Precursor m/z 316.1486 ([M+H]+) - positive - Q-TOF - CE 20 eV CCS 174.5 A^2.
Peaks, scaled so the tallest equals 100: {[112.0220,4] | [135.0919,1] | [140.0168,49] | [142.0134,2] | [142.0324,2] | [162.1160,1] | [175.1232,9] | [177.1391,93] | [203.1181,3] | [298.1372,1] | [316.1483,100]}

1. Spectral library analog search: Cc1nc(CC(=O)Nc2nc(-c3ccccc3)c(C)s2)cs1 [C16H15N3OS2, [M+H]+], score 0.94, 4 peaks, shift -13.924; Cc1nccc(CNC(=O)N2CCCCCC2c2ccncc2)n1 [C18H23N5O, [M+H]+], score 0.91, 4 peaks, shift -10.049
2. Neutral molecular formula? C17H21N3OS
3. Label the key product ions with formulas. 203.1181 C12H15N2O+; 177.1391 C11H17N2+; 175.1232 C11H15N2+; 140.0168 C6H6NOS+; 112.0220 C5H6NS+
4. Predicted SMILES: Cc1nc(CC(=O)N2CC(C)CN(C)c3ccccc32)cs1
